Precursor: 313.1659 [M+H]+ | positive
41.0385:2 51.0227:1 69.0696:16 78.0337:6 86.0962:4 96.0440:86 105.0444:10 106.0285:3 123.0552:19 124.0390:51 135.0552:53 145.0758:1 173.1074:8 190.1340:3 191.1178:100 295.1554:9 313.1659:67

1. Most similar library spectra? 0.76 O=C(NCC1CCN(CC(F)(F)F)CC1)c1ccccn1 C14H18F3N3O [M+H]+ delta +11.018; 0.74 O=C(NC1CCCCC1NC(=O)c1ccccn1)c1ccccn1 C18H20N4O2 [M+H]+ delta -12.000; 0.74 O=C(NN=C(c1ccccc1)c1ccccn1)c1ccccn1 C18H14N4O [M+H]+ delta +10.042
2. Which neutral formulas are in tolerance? C17H20N4O2 (0.0 ppm), C17H28OS2 (+1.5 ppm), C14H24ClF3N2 (+2.0 ppm), C9H24N6O4S (+2.1 ppm), C12H20F4N4O (+4.2 ppm); 17 CHNOPSFCl formulas within 5 ppm
3. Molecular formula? C17H20N4O2
4. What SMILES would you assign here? O=C(NCCCCCNC(=O)c1ccccn1)c1ccccn1
5. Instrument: Orbitrap ID-X
6. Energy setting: merged NCE 20/30/60
